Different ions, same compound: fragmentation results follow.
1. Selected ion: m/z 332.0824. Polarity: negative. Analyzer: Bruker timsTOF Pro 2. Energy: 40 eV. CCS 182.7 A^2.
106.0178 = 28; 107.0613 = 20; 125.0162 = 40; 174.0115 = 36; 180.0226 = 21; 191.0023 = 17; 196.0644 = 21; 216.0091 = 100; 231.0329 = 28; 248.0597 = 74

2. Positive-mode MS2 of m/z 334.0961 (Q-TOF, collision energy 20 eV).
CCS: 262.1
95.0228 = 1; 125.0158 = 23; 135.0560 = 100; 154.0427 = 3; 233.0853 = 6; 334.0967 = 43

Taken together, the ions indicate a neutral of 333.0897 from 332.0824 as [M-H]-; 333.0888 from 334.0961 as [M+H]+.
Question: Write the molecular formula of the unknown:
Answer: C16H16ClN3O3
Question: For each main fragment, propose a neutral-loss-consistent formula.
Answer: from the [M+H]+ precursor, 135.0560 C7H7N2O+; 125.0158 C7H6Cl+
Question: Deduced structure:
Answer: O=C(O)CN(Cc1ccc(Cl)cc1)C(=O)c1cnn(C2CC2)c1
